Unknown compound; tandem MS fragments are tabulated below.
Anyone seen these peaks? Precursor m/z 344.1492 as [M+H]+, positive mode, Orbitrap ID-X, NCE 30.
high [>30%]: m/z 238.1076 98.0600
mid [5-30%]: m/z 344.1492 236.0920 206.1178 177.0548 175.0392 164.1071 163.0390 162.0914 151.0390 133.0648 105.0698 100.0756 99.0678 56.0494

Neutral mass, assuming [M+H]+: 344.1492 - 1.0073 = 343.1419 Da.
27 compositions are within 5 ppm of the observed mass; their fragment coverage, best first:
C19H21NO5 -0.1 ppm, 100%
C12H21N7O3S -2.1 ppm, 100%
C13H22N5O4P +2.9 ppm, 100%
Coverage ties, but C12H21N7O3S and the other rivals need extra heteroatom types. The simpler C19H21NO5 is right (-0.1 ppm; RDBE 10).
My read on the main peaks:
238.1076 C12H16NO4+, loss of C7H6O
236.0920 C12H14NO4+, loss of C7H8O
206.1178 C12H16NO2+, loss of C7H6O3
175.0392 C10H7O3+, loss of C9H15NO2
133.0648 C9H9O+, loss of C10H13NO4
98.0600 C5H8NO+, loss of C14H14O4
56.0494 C3H6N+, loss of C16H16O5
Parts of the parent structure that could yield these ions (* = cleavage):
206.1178 *CC(O)CN1CCOc2ccccc2C1
133.0648 *CCOc1ccccc1C*
The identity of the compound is O=C(O)c1ccc(OCC(O)CN2CCOc3ccccc3C2)cc1, formula C19H21NO5.
Can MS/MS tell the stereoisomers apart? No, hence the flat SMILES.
